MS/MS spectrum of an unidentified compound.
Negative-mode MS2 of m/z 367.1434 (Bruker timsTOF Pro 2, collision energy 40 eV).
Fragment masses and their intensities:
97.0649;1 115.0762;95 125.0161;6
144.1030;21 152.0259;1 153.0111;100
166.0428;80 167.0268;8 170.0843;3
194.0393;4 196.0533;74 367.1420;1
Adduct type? [M-H]-. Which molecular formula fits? C18H25ClN2O4. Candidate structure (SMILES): CC(C)CC(CNC(=O)N1CCOC(c2cccc(Cl)c2)C1)C(=O)O.
